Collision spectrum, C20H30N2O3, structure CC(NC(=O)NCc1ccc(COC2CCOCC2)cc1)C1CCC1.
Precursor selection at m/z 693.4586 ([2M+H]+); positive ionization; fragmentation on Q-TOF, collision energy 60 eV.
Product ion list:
| m/z | rel. int. |
|---|---|
| 83.0862 | 6 |
| 93.0701 | 7 |
| 100.1127 | 4 |
| 105.0702 | 4 |
| 120.0814 | 100 |
| 146.0608 | 26 |
| 163.0873 | 44 |
| 245.1654 | 52 |
